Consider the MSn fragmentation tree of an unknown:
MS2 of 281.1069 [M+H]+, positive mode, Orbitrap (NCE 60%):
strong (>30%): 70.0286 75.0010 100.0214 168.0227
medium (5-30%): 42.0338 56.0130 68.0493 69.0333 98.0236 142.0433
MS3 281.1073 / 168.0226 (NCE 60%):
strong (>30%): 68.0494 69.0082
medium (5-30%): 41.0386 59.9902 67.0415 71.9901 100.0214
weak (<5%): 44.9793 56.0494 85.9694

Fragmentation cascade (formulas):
C12H17N4O2S+, minus C6H11NO gives C6H6N3OS+
Proposed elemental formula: C12H16N4O2S. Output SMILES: O=C(Nc1nc(C2CC2)ns1)N1CCC2(O)CC2C1.
